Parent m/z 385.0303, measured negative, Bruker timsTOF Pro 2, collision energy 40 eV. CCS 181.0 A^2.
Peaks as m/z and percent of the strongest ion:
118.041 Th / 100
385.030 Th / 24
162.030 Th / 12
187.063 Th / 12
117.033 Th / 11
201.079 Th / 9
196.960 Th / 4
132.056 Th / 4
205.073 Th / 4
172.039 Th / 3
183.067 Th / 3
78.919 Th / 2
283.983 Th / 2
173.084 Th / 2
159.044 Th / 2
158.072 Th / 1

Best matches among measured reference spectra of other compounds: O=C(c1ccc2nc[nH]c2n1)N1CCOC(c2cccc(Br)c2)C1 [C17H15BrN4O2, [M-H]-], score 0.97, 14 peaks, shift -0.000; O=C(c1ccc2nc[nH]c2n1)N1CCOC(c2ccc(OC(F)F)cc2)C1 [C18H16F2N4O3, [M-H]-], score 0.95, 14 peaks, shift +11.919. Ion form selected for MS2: [M-H]-. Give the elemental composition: C17H15BrN4O2. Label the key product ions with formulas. 201.079 C10H9N4O-; 196.960 C8H6BrO-; 187.063 C9H7N4O-; 118.041 C6H4N3-; 117.033 C8H5O-. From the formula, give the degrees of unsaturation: 12. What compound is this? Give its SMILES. O=C(c1ccc2[nH]cnc2n1)N1CCOC(c2ccc(Br)cc2)C1. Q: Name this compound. 2-(4-bromophenyl)-4-{3H-imidazo[4,5-b]pyridine-5-carbonyl}morpholine.
